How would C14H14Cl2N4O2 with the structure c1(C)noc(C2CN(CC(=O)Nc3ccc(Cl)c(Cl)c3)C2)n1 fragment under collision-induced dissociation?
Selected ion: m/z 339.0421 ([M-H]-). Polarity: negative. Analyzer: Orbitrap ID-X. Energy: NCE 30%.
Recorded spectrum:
41.9983 : 4 <CNO->; 109.0408 : 4 <C5H5N2O->; 111.0566 : 2 <C5H7N2O->; 159.9728 : 31 <C6H4Cl2N->; 166.0626 : 2 <C7H8N3O2->; 185.9521 : 3 <C7H2Cl2NO->
214.9787 : 9 <C8H5Cl2N2O->; 228.9945 : 100 <C9H7Cl2N2O->
